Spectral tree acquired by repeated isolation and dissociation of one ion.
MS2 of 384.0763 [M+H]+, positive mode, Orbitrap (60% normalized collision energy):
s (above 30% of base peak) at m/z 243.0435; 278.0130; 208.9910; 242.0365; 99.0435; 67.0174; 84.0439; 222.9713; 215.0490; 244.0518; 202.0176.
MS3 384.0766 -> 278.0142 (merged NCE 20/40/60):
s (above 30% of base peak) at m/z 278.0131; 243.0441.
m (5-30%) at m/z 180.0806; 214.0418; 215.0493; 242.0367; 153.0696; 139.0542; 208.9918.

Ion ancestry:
C18H20Cl2NO4+ -(C4H10O3)-> C14H10Cl2NO+
What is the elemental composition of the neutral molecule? C18H19Cl2NO4
Into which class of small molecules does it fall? Pyridines and derivatives / Hydropyridines
Exam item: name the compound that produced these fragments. felodipine
Which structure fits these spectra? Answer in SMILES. CCOC(=O)C1=C(C)NC(C)=C(C(=O)OC)C1c1cccc(Cl)c1Cl
